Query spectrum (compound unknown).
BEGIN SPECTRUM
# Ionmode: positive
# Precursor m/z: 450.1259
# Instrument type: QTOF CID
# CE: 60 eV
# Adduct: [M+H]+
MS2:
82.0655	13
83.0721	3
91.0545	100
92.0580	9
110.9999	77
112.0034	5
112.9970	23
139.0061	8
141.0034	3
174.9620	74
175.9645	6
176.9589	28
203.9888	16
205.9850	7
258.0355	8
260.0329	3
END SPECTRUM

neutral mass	449.1176
formula	C21H24ClN3O4S
smiles	O=C(CNC(=O)C1CCN(S(=O)(=O)c2ccc(Cl)cc2)CC1)NCc1ccccc1
